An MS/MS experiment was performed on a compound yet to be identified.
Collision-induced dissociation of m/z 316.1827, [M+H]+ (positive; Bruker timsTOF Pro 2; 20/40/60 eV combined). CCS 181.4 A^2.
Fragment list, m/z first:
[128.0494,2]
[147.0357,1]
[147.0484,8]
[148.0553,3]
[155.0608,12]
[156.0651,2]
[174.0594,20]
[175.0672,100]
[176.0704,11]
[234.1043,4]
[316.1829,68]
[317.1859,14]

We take [M+H]+, so the intact neutral weighs 316.1827 - 1.0073 = 315.1754 Da.
Mass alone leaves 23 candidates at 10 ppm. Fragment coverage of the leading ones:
C18H22FN3O +2.3 ppm, 82%
C8H20F3N9O +3.6 ppm, 66%
C13H25N5O2S +8.0 ppm, 59%
Fragment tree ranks C18H22FN3O first (+2.3 ppm, RDBE 9).
Interpretation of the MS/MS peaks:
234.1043 C12H13FN3O+, loss of C6H10
175.0672 C10H8FN2+, loss of C8H15NO
174.0594 C10H7FN2+, loss of C8H16NO
155.0608 C10H7N2+, loss of C8H16FNO
147.0484 C9H6FN+, loss of C9H17N2O
Which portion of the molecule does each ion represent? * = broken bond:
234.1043 *N(C)C(=O)CNc1ccnc2cc(F)ccc12
175.0672 *CNc1ccnc2cc(F)ccc12
174.0594 *CNc1ccnc2cc(F)ccc12
155.0608 *CNc1ccnc2cc(*)ccc12
Result: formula C18H22FN3O, SMILES CN(C(=O)CNc1ccnc2cc(F)ccc12)C1CCCCC1
